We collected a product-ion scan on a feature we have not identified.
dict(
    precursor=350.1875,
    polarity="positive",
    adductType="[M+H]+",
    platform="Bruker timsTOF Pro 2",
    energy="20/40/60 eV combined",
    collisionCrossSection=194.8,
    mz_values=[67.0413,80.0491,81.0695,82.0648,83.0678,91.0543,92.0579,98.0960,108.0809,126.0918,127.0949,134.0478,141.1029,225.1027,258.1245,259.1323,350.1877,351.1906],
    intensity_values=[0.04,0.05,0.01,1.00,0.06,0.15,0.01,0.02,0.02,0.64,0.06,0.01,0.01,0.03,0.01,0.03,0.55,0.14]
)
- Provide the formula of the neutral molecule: C21H23N3O2
- Structure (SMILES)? c1ccc(COc2ccc(-c3noc(CCC4CCNC4)n3)cc2)cc1
